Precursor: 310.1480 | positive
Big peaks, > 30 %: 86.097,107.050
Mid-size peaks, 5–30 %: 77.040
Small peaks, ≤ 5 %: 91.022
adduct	[M+H]+
formula	C16H23NO3S
fragments	107.050 C7H7O+, 86.097 C5H12N+, 77.040 C6H5+
diagnostic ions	77.040 = phenyl
groups	amide, sulfone, benzene ring
smiles	CCN(C(=O)Cc1ccc(S(=O)(=O)C(C)C)cc1)C1CC1
instrument	Bruker timsTOF Pro 2
collision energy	40 eV
ccs	179.4
